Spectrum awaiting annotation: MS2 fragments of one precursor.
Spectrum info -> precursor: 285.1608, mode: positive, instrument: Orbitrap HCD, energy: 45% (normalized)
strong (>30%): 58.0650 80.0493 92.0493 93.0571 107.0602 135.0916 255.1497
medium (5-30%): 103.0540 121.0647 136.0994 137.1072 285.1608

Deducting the [M+H]+ adduct from the precursor gives 285.1608 - 1.0073 = 284.1535 Da.
11 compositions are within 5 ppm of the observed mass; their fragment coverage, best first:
C14H21FN2O3 -0.3 ppm, 100%
C17H20N2O2 +3.7 ppm, 100%
C10H20N8S +1.3 ppm, 80%
C7H21FN8OS -2.8 ppm, 55%
C9H22ClFN6O +2.7 ppm, 39%
Coverage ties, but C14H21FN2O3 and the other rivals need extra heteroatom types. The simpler C17H20N2O2 is right (+3.7 ppm; RDBE 9).
Interpretation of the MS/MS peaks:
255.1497 C16H19N2O+, loss of formaldehyde (CH2O)
137.1072 C8H13N2+, loss of C9H8O2
135.0916 C8H11N2+, loss of C9H10O2
121.0647 C8H9O+, loss of C9H12N2O
107.0602 C6H7N2+, loss of C11H14O2
93.0571 C6H7N+, loss of C11H14NO2
92.0493 C6H6N+, loss of C11H15NO2
80.0493 C5H6N+, loss of C12H15NO2
58.0650 C3H8N+, loss of C14H13NO2
Substructure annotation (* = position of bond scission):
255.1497 *C(C(=O)N(CC)Cc1ccncc1)c1ccccc1
137.1072 *N(CC)Cc1ccncc1
135.0916 *N(CC)Cc1ccncc1
121.0647 *C(CO)c1ccccc1
Our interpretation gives tropicamide (C17H20N2O2): CCN(Cc1ccncc1)C(=O)C(CO)c1ccccc1
